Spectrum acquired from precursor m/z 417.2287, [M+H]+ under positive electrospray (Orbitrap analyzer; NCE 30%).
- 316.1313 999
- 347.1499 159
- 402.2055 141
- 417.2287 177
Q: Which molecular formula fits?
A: C24H32O6
Q: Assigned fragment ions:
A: 402.2055 C23H30O6+; 347.1499 C19H23O6+; 316.1313 C18H20O5+
Q: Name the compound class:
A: Phenylpropanoids and polyketides > Tannins > Hydrolyzable tannins
Q: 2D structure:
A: COc1cc2c(c(OC)c1OC)-c1c(cc(OC)c(OC)c1OC)CC(C)C(C)C2
Q: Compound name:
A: schisandrin A
Q: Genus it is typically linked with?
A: Schisandra
